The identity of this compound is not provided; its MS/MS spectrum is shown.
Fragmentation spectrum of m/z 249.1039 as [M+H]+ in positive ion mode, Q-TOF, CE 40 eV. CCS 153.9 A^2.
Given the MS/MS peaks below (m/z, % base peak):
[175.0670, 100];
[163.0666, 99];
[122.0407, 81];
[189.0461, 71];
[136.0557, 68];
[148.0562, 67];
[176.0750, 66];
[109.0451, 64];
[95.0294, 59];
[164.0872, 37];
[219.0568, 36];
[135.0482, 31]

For [M+H]+ the neutral molecule weighs 249.1039 - 1.0073 = 248.0966.
How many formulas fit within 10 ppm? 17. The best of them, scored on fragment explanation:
C14H17O2P 0.0 ppm, 48%
C13H13FN2O2 +2.1 ppm, 100%
C6H10F2N8O +8.3 ppm, 100%
C8H16N4O3S +9.3 ppm, 84%
C13H13FN2O2 and C6H10F2N8O tie on the fragments. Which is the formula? C13H13FN2O2 (+2.1 ppm, RDBE 8).
Explaining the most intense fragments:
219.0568 C11H8FN2O2+, loss of C2H6
189.0461 C10H6FN2O+, loss of C3H8O
176.0750 C10H9FN2+, loss of C3H5O2
175.0670 C10H8FN2+, loss of C3H6O2 (methyl acetate or propionic acid)
163.0666 C9H8FN2+, loss of C4H6O2
109.0451 C7H6F+, loss of C6H8N2O2; fluorobenzyl
95.0294 C6H4F+, loss of C7H10N2O2
Substructures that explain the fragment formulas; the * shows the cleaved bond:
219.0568 *Cc1c(C(=O)O)cnn1-c1cccc(F)c1
189.0461 *C(=O)c1cnn(-c2cccc(F)c2)c1*
176.0750 *Cc1c(*)cnn1-c1cccc(F)c1
175.0670 *Cc1c(*)cnn1-c1cccc(F)c1
Candidate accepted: CCCc1c(C(=O)O)cnn1-c1cccc(F)c1, C13H13FN2O2.
